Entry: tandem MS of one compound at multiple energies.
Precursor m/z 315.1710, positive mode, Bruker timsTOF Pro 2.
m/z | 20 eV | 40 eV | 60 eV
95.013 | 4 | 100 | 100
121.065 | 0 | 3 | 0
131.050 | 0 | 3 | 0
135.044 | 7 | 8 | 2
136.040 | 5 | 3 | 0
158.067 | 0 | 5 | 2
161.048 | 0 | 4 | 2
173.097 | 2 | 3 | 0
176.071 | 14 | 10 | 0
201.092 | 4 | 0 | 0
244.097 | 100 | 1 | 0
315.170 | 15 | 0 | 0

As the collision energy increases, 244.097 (C14H14NO3+) gives way to 95.013 (C5H3O2+) as the dominant ion.
- Selected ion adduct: [M+H]+
- Determine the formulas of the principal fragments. 244.097 C14H14NO3+; 176.071 C10H10NO2+; 95.013 C5H3O2+
- What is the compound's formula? C18H22N2O3
- Predicted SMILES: COc1ccccc1C(CNC(=O)c1ccco1)N1CCCC1
- State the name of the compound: N-[2-(2-methoxyphenyl)-2-(pyrrolidin-1-yl)ethyl]furan-2-carboxamide
